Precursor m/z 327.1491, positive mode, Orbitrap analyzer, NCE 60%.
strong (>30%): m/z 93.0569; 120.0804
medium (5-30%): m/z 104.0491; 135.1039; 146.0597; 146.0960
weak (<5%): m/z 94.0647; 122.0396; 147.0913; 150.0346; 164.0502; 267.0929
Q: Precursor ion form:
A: [M+H]+
Q: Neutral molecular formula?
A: C19H19FN2O2
Q: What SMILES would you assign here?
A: CC(C)c1ccc(NC2CC(=O)N(c3ccc(F)cc3)C2=O)cc1
Q: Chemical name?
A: 1-(4-fluorophenyl)-3-(4-isopropylanilino)-2,5-pyrrolidinedione
